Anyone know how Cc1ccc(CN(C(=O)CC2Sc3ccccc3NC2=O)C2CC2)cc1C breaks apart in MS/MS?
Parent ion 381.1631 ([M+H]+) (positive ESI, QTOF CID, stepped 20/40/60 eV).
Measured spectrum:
91.054 9
117.070 3
119.086 100
136.022 3
164.017 5
176.144 5
206.027 3
381.163 2
